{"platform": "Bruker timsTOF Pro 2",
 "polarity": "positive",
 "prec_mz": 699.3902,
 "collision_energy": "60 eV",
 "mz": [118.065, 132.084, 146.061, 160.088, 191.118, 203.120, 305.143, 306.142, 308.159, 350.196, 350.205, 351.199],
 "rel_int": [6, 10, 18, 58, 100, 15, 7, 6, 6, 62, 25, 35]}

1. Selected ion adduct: [2M+H]+
2. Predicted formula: C20H23N5O
3. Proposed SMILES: C1(c2cccnc2)C(CNc2nc(C)cc(C)c2C#N)CC(=O)N1CC
4. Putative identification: 2-({[(2R,3S)-1-ethyl-5-oxo-2-(pyridin-3-yl)pyrrolidin-3-yl]methyl}amino)-4,6-dimethylpyridine-3-carbonitrile
